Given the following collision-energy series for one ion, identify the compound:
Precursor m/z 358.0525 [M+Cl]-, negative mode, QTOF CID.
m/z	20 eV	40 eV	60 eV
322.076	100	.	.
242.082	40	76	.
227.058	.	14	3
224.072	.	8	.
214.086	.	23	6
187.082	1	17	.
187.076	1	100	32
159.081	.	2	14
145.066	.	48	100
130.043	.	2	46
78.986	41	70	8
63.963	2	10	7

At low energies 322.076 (C15H16NO5S-) dominates the spectrum; 145.066 (C10H9O-) does so at high energies.
Question: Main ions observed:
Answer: 322.076 C15H16NO5S-, 242.082 C14H12NO3-, 227.058 C13H9NO3-, 214.086 C13H12NO2-, 187.076 C12H11O2-, 145.066 C10H9O-, 78.986 CH3O2S-, 63.963 O2S-
Question: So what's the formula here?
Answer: C15H17NO5S
Question: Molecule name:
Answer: 5-ethyl-N-[(3S,4S)-4-hydroxy-1,1-dioxo-1lambda6-thiolan-3-yl]-1-benzofuran-3-carboxamide
Question: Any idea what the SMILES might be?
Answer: CCc1ccc2occ(C(=O)NC3CS(=O)(=O)CC3O)c2c1
